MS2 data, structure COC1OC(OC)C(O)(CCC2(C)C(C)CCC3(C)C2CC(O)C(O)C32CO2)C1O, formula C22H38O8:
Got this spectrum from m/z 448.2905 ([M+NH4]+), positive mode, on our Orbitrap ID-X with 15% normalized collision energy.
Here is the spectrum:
363.216,1.00 = C21H31O5+; 331.190,0.91 = C20H27O4+; 349.201,0.78 = C20H29O5+; 289.180,0.69 = C18H25O3+; 345.206,0.65 = C21H29O4+; 303.195,0.65 = C19H27O3+; 285.185,0.54 = C19H25O2+; 313.180,0.53
